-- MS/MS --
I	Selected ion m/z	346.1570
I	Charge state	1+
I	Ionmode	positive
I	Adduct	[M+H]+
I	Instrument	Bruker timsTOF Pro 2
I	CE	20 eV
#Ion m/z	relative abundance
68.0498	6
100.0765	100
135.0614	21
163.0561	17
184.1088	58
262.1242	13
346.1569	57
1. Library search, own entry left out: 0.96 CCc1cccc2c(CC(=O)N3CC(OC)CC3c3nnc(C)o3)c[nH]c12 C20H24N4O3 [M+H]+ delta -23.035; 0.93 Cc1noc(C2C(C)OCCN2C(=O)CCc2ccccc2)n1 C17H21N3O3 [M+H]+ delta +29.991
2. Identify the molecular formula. C18H20FN3O3
3. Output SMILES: COC1CC(c2nc(C)no2)N(C(=O)CC=Cc2ccccc2F)C1
4. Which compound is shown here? 4-(2-fluorophenyl)-1-[(2R,4R)-4-methoxy-2-(3-methyl-1,2,4-oxadiazol-5-yl)pyrrolidin-1-yl]but-3-en-1-one
